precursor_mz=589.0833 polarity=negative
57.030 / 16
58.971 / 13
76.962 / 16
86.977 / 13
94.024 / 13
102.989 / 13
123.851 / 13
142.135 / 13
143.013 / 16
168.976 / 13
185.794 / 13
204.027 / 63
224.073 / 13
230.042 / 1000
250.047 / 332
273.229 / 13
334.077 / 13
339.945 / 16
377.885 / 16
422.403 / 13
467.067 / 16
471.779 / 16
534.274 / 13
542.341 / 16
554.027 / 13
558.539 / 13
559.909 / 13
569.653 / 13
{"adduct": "[2M-H]-", "neutral_mass": "295.0456", "formula": "C14H8F3NO3", "fragments": "230.042 C13H6F2NO-", "smiles": "O=C(O)c1cccc(C(=O)Nc2cc(F)c(F)cc2F)c1", "name": "3-[(2,4,5-trifluorophenyl)carbamoyl]benzoic acid", "instrument": "Bruker timsTOF Pro 2", "collision_energy": "60 eV", "ccs": "240.2"}
